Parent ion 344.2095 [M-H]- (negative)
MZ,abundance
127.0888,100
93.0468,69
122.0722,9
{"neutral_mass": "345.2165", "formula": "C18H27N5O2", "fragments": "127.0888 C6H11N2O-; 122.0722 C6H8N3-; 93.0468 C5H5N2-", "smiles": "N(C(=O)N1CCCC(C(=O)N2CCc3[nH]ncc3C2)C1)C1CCCC1", "instrument": "Bruker timsTOF Pro 2", "collision_energy": "60 eV", "ccs": "181.9"}
